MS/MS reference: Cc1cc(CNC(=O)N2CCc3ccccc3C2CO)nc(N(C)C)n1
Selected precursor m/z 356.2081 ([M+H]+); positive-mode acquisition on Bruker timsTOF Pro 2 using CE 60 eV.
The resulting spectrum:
big peaks:
91.055 [C7H7+]	117.071 [C9H9+]	119.086 [C9H11+]	129.071 [C10H9+]	150.104 [C8H12N3+]
mid-size peaks:
71.061 [C3H7N2+]	80.050	82.066	94.066	107.061 [C6H7N2+]	109.077 [C6H9N2+]	115.055 [C9H7+]	123.093	127.055 [C10H7+]	128.063 [C10H8+]	193.108 [C9H13N4O+]
